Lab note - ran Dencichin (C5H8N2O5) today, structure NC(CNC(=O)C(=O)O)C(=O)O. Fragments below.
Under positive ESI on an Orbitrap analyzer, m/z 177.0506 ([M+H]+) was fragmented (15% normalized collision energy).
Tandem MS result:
59.060 503
70.028 133
86.023 55
87.055 610
88.039 765
105.066 448
107.000 167
115.050 73
116.034 999
131.045 153
147.005 74
160.024 194
177.051 241
